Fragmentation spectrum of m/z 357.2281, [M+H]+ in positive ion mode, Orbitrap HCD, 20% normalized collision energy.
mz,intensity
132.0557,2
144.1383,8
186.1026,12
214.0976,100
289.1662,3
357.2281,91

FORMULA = C20H28N4O2
SMILES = CC(C)C1CN(C(=O)C2CCN(c3ccc(C#N)cn3)CC2)CCCO1
